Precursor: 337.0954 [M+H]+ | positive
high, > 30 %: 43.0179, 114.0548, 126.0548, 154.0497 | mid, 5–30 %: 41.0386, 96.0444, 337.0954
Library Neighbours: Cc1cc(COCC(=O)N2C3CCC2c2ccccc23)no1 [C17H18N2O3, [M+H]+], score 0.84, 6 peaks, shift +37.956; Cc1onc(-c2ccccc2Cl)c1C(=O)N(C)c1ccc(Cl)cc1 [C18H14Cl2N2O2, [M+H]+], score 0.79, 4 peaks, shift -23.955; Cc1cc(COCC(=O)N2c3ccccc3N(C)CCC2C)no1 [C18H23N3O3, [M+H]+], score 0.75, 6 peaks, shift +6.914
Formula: C16H17ClN2O4
Fragments: 154.0497 C7H8NO3+, 126.0548 C6H8NO2+, 114.0548 C5H8NO2+, 96.0444 C5H6NO+, 43.0179 C2H3O+
Name: 1-(6-chloro-2-methyl-3,4-dihydro-2H-1,4-benzoxazin-4-yl)-2-[(5-methyl-1,2-oxazol-3-yl)methoxy]ethan-1-one
Smiles: Cc1cc(COCC(=O)N2CC(C)Oc3ccc(Cl)cc32)no1
Instrument: Orbitrap ID-X, MSn scans merged into one pseudo-MS2
Collision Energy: merged NCE 15/20/40/60
